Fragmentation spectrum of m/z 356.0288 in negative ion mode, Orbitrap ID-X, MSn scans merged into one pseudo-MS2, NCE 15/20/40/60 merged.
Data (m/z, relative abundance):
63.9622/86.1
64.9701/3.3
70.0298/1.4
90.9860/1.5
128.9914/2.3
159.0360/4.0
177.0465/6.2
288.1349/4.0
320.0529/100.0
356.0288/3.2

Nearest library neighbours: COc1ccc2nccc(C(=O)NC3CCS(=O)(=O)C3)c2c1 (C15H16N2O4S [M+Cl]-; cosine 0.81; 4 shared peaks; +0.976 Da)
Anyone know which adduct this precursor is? [M+Cl]-
Which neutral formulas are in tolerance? C15H16NO3PS (+1.7 ppm), C13H17ClFNO3S (-2.4 ppm), C10H11F3N5O2P (-2.6 ppm); 33 CHNOPSFCl formulas within 5 ppm
Formula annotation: C13H17ClFNO3S
Which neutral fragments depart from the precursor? ClH (hydrogen chloride) to 320.0529
What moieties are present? sulfonamide; benzene ring; aryl fluoride; aryl chloride
Enter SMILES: O=S(=O)(Cc1ccc(F)c(Cl)c1)NC1CCCOCC1
